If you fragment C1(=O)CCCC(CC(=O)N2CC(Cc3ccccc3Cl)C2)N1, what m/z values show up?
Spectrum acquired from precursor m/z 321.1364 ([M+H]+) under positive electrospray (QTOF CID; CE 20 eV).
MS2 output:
- High (30-100%): 321.1372 224.0846
- Mid (5-30%): 182.0740 98.0608
- Low (0-5%): 140.0714 165.0475
Collision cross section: 181.6
